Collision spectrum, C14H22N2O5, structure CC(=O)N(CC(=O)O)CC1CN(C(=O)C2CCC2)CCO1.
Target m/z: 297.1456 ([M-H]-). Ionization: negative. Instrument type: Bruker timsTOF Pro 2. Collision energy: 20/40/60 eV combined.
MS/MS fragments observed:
strong (>30%): 255.1353 [C12H19N2O4-] 297.1462 [C14H21N2O5-]
medium (5-30%): 72.0464 [C3H6NO-] 99.0457 [C5H7O2-] 140.0714 [C7H10NO2-] 142.0873 [C7H12NO2-]
